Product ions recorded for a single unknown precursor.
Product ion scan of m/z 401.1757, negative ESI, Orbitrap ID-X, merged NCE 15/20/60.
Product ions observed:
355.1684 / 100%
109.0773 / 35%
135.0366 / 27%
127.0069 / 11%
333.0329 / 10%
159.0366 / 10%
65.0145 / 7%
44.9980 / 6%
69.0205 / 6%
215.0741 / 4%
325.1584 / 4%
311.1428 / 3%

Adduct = [M+HCOO]-
Precursor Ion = C19H22FN6O3-
Neutral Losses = CH2O2 (formic acid from the adduct) to 355.1684
Formula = C18H21FN6O
Rdbe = 11
Smiles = OCCNc1nc(NC2CCCC2)nc2c1cnn2-c1ccc(F)cc1
